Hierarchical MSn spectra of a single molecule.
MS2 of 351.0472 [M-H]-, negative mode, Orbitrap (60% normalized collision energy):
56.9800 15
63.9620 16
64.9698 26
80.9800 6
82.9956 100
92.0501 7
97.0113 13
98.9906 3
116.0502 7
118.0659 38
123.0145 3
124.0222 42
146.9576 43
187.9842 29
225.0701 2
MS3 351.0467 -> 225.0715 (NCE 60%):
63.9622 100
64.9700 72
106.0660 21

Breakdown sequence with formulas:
C15H15N2O4S2- -(C5H2O2S)-> C10H13N2O2S-
Question: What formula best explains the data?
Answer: C15H16N2O4S2
Question: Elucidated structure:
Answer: O=C(O)c1cc(S(=O)(=O)N2CCN(c3ccccc3)CC2)cs1
